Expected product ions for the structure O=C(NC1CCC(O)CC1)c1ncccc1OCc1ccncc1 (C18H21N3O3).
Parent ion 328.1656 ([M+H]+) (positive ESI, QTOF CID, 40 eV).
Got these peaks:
92.050	259
93.058	999
156.070	46
157.077	361
184.063	42
185.072	537
187.088	248
213.067	321
Ion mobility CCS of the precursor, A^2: 188.2
